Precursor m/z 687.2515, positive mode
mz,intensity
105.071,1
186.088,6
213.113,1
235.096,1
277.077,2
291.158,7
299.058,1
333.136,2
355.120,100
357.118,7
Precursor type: [2M+Na]+
Proposed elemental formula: C16H20N4O2S
What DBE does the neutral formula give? 9
Structural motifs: nitrile; sulfonamide; benzene ring; pyrazole
Proposed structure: Cc1cccc(CS(=O)(=O)Nc2nn(C(C)(C)C)cc2C#N)c1
Instrument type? Bruker timsTOF Pro 2
CE: 40 eV
CCS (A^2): 262.4
